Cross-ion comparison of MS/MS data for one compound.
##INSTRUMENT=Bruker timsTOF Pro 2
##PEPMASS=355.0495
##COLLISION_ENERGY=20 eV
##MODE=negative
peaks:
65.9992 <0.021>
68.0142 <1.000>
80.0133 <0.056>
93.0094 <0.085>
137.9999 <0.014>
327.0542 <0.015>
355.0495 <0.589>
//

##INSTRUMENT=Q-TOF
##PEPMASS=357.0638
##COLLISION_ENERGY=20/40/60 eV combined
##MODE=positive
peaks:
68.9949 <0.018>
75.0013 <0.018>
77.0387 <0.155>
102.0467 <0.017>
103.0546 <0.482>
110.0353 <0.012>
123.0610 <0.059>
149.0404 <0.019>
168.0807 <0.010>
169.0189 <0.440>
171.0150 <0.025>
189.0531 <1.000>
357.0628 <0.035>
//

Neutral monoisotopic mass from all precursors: 356.0568 from 355.0495 as [M-H]-; 356.0565 from 357.0638 as [M+H]+.
formula: C14H11F3N4O2S
fragments: from the [M+H]+ precursor, 189.0531 C9H8F3O+; 103.0546 C8H7+; 77.0387 C6H5+
smiles: CC(Nc1nnc(-c2ccon2)s1)c1ccc(OC(F)(F)F)cc1
name: 5-(1,2-oxazol-3-yl)-N-{1-[4-(trifluoromethoxy)phenyl]ethyl}-1,3,4-thiadiazol-2-amine
